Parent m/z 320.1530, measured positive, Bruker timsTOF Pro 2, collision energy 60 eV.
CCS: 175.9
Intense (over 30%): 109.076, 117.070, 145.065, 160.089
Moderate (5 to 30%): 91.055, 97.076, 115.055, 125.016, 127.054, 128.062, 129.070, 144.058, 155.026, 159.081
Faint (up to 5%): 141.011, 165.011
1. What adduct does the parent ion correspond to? [M+H]+
2. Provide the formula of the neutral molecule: C17H22ClN3O
3. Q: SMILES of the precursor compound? c1c(C)nn(C)c1CNC1CCCc2c(OC)ccc(Cl)c21
